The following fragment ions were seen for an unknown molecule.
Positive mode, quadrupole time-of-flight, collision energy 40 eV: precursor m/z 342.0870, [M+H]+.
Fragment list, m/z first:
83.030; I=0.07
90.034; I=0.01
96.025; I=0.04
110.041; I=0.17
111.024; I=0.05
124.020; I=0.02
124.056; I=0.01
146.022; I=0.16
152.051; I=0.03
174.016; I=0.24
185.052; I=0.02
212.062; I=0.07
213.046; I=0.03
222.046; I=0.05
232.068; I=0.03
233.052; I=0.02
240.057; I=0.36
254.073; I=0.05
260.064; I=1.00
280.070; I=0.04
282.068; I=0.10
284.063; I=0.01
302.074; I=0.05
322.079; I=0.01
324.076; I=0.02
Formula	C15H11F4N3O2
Groups	amide, benzene ring, pyridine, trifluoromethyl, aryl fluoride
Smiles	O=C(Nc1cc(NC(C)=O)ccc1F)c1cccnc1C(F)(F)F
